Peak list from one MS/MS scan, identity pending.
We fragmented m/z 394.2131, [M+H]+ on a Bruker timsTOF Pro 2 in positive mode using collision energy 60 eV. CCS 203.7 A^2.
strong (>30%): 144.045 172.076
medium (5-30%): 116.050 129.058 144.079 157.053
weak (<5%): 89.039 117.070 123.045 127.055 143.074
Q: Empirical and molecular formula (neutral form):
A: C23H27N3O3
Q: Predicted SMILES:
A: c12ccccc1c(C(=O)N1CCC(NC(=O)c3cc(C)oc3C)CC1)cn2CC
Q: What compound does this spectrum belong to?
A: N-[1-(1-ethyl-1H-indole-3-carbonyl)piperidin-4-yl]-2,5-dimethylfuran-3-carboxamide
